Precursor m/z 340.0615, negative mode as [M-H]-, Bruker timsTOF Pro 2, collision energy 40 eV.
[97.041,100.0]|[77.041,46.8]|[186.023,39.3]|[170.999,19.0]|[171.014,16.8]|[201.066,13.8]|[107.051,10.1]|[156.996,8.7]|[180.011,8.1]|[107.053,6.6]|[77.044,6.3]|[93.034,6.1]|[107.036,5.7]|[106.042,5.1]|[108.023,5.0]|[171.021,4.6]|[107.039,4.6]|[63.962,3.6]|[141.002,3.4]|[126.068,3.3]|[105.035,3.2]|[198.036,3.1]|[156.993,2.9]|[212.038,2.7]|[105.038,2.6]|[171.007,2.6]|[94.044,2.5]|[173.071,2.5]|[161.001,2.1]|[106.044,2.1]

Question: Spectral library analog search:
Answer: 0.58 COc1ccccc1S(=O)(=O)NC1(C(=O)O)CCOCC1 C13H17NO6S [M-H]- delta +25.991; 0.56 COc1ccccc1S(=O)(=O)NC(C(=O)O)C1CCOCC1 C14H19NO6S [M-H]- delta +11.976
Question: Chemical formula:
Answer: C13H15N3O6S
Question: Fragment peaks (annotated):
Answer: 186.023 C7H8NO3S-; 180.011 C8H6NO2S-; 171.014 C7H7O3S-; 156.996 C6H5O3S-; 107.051 C7H7O-; 97.041 C4H5N2O-; 93.034 C6H5O-; 77.041 C6H5-
Question: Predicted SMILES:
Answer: COc1cc(C(=O)O)ccc1S(=O)(=O)NCCc1nc(C)no1
